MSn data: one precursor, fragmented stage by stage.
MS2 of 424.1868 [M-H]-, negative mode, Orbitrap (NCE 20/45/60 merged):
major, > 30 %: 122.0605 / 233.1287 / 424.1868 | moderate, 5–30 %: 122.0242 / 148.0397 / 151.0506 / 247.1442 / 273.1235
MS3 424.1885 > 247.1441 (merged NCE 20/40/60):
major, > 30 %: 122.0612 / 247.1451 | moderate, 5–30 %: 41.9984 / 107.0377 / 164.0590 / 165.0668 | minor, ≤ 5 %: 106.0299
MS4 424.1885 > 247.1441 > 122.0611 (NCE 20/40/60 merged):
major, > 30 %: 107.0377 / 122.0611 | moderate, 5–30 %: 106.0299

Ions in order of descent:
C23H26N3O5- -(C9H7NO3)-> C14H19N2O2- -(C7H11NO)-> C7H8NO-
- What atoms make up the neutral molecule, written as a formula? C23H27N3O5
- SMILES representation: O=C(Cn1c2c(c(=O)n(C3CCCCC3)c1=O)CCC2)Nc1ccc2c(c1)OCCO2
